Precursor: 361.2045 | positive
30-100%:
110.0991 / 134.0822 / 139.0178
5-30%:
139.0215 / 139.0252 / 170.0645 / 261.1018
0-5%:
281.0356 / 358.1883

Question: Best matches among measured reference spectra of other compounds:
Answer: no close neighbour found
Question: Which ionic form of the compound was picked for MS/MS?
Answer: [M+H]+
Question: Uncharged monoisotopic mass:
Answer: 360.1962
Question: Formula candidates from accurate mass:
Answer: C10H28N6O8 (+1.0 ppm), C19H25FN4O2 (+3.0 ppm), C13H30F2N4O3S (-9.6 ppm); 49 CHNOPSFCl formulas within 10 ppm
Question: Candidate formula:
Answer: C19H25FN4O2
Question: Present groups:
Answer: amide, phenol, tertiary amine, benzene ring, piperidine, pyrazole, aryl fluoride
Question: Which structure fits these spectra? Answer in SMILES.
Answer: CN(CC1CCCN(C)C1c1ccnn1C)C(=O)c1ccc(O)cc1F
Question: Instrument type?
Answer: Bruker timsTOF Pro 2
Question: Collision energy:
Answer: 40 eV
Question: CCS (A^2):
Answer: 204.2
